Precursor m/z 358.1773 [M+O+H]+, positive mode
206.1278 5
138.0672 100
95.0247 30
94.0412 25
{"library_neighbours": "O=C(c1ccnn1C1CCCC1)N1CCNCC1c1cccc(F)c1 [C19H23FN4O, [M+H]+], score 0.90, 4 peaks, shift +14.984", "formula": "C19H23N3O3", "groups": "amide, methoxy, benzene ring, pyrazole", "smiles": "COc1ccc2c(c1)OCCN(C(=O)c1ccnn1C1CCCC1)C2", "instrument": "Bruker timsTOF Pro 2", "collision_energy": "40 eV", "ccs": "189.9"}
